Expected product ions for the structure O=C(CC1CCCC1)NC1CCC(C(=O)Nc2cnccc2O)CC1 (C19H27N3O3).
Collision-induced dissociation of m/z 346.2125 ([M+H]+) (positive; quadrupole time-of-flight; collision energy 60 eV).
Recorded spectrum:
mzs = [81.071, 83.086, 94.030, 108.082, 111.056, 126.092, 147.056, 175.087, 218.130];
intensities = [41, 53, 22, 20, 1000, 615, 21, 61, 63];
label = ["C6H9+", "C6H11+", "C5H4NO+", "C7H10N+", "C5H7N2O+", "C7H12NO+", "C8H7N2O+", "C10H11N2O+", "C12H16N3O+"]
CCS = 187.7
